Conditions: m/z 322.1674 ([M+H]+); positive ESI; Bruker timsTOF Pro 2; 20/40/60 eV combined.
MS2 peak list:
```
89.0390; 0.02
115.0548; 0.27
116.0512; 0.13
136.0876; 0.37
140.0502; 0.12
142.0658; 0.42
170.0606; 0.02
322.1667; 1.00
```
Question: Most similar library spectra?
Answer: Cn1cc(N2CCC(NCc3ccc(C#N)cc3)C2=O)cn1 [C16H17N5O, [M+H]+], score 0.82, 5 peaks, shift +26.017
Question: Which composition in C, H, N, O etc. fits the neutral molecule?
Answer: C18H19N5O
Question: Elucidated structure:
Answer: Cc1nc2n(n1)CCCC2NC(=O)C1(c2cccc(C#N)c2)CC1
